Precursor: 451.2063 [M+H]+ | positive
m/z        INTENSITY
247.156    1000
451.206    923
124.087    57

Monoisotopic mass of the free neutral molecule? 450.1991
Which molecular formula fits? C21H25F3N6O2
Annotate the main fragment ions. 247.156 C13H19N4O+
Best-matching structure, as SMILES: CCC(=O)N1CCC(Nc2ncnc3c2CN(c2cnc(OC)c(C(F)(F)F)c2)CC3)C1
Proposed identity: Leniolisib
Instrument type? Orbitrap ID-X
Which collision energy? NCE 20
